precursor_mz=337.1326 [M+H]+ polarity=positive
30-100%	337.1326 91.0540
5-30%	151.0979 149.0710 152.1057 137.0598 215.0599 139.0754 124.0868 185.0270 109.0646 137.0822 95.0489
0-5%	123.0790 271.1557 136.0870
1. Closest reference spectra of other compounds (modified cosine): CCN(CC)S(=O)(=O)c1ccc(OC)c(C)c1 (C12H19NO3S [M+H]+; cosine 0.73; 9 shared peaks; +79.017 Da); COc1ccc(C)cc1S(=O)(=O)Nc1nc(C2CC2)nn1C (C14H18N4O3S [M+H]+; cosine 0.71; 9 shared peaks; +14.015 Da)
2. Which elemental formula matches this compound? C15H20N4O3S
3. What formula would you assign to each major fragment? 215.0599 C7H11N4O2S+; 152.1057 C7H12N4+; 151.0979 C7H11N4+; 124.0868 C6H10N3+; 91.0540 C7H7+
4. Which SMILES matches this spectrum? COc1ccc(S(=O)(=O)NCc2nccc(N(C)C)n2)cc1C
5. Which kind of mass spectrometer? Orbitrap ID-X
6. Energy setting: merged NCE 20/45/60
